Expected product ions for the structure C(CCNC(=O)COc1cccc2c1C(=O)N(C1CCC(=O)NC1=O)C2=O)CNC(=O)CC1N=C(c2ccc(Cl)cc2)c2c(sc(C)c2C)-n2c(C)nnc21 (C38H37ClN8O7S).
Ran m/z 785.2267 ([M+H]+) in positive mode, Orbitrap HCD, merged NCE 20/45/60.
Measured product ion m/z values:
strong (>30%): 287.067 341.063 383.074
medium (5-30%): 218.075 238.057 246.070 289.057 314.052
